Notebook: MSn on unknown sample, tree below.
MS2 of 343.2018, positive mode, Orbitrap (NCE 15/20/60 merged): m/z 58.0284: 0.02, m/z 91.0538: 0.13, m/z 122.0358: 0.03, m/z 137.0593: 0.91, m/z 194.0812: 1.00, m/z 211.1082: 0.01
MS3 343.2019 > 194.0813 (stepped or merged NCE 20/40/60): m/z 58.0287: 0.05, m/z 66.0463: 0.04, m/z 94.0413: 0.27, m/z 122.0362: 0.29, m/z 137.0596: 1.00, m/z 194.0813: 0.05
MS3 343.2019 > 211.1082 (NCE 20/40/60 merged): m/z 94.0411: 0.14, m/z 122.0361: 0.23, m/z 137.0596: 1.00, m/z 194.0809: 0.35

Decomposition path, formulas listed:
C20H27N2O3+ -(C10H15N)-> C10H12NO3+
C20H27N2O3+ -(C10H12)-> C10H15N2O3+
How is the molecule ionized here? [M+H]+. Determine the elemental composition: C20H26N2O3. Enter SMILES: CCCC(NCc1ccc(OCC(N)=O)c(OC)c1)c1ccccc1.
